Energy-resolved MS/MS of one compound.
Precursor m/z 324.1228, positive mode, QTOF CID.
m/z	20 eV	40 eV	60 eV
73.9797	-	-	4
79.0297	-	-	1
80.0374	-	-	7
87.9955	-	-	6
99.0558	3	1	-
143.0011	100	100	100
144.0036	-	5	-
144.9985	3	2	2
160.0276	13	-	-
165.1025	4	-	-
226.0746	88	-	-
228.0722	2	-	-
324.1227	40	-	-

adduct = [M+H]+
formula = C14H18ClN5O2
smiles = Cn1cc(OC2CCCC2NC(=O)c2nn(C)cc2Cl)cn1
